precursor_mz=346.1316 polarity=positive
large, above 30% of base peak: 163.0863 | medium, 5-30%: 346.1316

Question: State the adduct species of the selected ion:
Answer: [M+H]+
Question: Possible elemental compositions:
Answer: C18H20ClN3O2 (-0.2 ppm), C8H18ClF2N9O2 (+0.9 ppm), C12H21F2NO8 (+2.3 ppm); 28 CHNOPSFCl formulas within 5 ppm
Question: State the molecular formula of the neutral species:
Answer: C18H20ClN3O2
Question: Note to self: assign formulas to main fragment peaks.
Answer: 163.0863 C9H11N2O+
Question: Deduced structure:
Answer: Cn1nc2c(cc1=O)CC(NC(=O)CCc1cccc(Cl)c1)CC2
Question: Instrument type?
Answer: Orbitrap ID-X
Question: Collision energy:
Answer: NCE 20%
